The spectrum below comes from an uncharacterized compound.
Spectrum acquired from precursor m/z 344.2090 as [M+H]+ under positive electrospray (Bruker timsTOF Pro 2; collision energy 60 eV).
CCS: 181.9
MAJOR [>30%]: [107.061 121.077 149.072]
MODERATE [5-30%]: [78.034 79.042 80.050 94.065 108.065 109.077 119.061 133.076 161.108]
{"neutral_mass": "343.2008", "precursor_ion": "C18H26N5O2+", "fragments": "161.108 C10H13N2+; 149.072 C8H9N2O+; 133.076 C8H9N2+; 121.077 C7H9N2+; 107.061 C6H7N2+; 94.065 C6H8N+; 80.050 C5H6N+; 79.042 C5H5N+", "formula": "C18H25N5O2", "rdbe": "9", "groups": "amide; aniline nitrogen; pyridine; pyrazole", "smiles": "CCn1cc(C2OCCC2CNC(=O)c2cnccc2N(C)C)cn1"}
